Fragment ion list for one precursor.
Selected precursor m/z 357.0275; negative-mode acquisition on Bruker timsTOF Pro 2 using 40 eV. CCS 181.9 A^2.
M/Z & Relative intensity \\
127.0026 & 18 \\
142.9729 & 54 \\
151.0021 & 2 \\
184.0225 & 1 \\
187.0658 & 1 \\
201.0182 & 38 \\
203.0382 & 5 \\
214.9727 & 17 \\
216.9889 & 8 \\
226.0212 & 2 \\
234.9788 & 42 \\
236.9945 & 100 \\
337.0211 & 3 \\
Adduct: [M-H]-
Neutral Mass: 358.0343
Precursor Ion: C18H11ClFN2OS-
Fragments: 337.0211 C18H10ClN2OS-; 236.9945 C12H7ClFS-; 234.9788 C12H5ClFS-; 216.9889 C12H6ClS-; 214.9727 C12H4ClS-; 201.0182 C12H6FS-; 142.9729 C6H4ClS-; 127.0026 C6H4FS-
Formula: C18H12ClFN2OS
Rdbe: 13
Smiles: O=C(Nc1ccncc1)c1c(F)cccc1Sc1ccc(Cl)cc1
